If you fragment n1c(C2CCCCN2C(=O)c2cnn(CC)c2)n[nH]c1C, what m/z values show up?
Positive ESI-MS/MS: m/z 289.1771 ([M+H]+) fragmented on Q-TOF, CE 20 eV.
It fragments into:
m/z	rel_int	label
95.0243	6	C4H3N2O+
123.0557	100	C6H7N2O+
165.1143	5	C8H13N4+
193.1093	33	C9H13N4O+
289.1777	63	C14H21N6O+
